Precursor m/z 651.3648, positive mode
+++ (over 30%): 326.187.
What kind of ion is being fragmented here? [2M+H]+. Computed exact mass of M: 325.1790. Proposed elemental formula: C19H23N3O2. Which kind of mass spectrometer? Bruker timsTOF Pro 2. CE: 40 eV. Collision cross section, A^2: 270.8.
